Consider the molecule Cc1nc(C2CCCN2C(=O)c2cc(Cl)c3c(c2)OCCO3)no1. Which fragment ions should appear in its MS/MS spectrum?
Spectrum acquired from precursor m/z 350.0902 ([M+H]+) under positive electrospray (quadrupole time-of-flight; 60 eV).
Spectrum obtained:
#mz	Rel. Int.	ion
112.9795	0.44	C5H2ClO+
113.0161	0.18	C6H6Cl+
140.9745	1.00	C6H2ClO2+
169.0056	0.33	C8H6ClO2+
170.9975	0.17
197.0003	0.41	C9H6ClO3+
CCS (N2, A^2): 179.8
